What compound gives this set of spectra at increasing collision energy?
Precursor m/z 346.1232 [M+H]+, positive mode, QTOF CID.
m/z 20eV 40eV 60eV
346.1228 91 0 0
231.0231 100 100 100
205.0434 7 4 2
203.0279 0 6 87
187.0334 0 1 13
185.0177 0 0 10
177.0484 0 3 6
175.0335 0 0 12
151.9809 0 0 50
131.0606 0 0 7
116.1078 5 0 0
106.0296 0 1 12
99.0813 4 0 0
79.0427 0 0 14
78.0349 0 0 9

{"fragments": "231.0231 C11H7N2O2S+; 203.0279 C10H7N2OS+; 187.0334 C10H7N2S+; 175.0335 C9H7N2S+; 151.9809 C6H2NO2S+; 106.0296 C6H4NO+; 79.0427 C5H5N+", "formula": "C17H19N3O3S", "smiles": "O=C(Nc1ccsc1C(=O)NC1CCCOCC1)c1ccncc1"}
